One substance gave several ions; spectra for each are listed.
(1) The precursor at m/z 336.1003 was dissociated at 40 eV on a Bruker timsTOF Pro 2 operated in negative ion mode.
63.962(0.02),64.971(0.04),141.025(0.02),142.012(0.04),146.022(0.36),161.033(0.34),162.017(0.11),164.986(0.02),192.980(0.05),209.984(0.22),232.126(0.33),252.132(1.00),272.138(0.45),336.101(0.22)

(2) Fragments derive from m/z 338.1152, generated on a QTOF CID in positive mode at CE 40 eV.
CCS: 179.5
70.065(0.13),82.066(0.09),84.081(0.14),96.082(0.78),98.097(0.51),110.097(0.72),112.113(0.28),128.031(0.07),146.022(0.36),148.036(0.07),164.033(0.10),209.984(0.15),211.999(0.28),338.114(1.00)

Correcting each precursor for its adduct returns 337.1076 from 336.1003 as [M-H]-; 337.1079 from 338.1152 as [M+H]+.
- Molecular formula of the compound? C13H18F3N3O2S
- Assigned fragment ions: from the [M-H]- precursor, 209.984 C6H3F3NO2S-, 146.022 C6H3F3N-, 64.971 HO2S-
- Proposed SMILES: FC(F)(F)c1ccc(S(=O)(=O)NCC2CCCN(C)C2)cn1
